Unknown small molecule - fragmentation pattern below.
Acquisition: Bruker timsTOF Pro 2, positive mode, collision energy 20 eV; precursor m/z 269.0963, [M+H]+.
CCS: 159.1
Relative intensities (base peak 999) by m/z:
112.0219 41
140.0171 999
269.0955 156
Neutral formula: C12H16N2O3S
Output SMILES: CC1(C(=O)O)CCN(C(=O)CCc2cscn2)C1
